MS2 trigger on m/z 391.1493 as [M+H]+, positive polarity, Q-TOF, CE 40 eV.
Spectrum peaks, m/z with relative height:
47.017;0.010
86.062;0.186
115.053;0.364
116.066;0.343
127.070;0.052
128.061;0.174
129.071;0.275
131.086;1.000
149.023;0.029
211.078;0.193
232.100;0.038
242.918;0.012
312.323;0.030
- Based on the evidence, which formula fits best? C20H23FN2O3S
- Best-matching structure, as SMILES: c1cc(F)c(S(=O)(=O)N2CCOCC2)cc1NCc1ccccc1C1CC1
